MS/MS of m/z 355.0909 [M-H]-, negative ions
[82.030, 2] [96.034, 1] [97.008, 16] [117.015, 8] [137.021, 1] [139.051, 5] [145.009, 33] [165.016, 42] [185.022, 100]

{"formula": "C16H15F3N2O4", "precursor_ion": "C16H14F3N2O4-", "fragments": "185.022 C9H4F3O-, 165.016 C9H3F2O-, 145.009 C9H2FO-, 139.051 C6H7N2O2-, 117.015 C8H2F-, 97.008 C8H-", "smiles": "c1c(CC(=O)OCc2cc(=O)n(C)c(=O)n2C)cccc1C(F)(F)F", "instrument": "Bruker timsTOF Pro 2", "collision_energy": "60 eV", "ccs": "182.0"}
